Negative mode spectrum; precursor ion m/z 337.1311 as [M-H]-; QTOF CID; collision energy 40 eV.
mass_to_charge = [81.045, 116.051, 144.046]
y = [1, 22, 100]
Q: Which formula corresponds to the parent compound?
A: C18H18N4O3
Q: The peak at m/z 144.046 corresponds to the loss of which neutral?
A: C9H11N3O2
Q: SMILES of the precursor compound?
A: Cn1nccc1C1OCCC1NC(=O)c1cc(O)nc2ccccc12
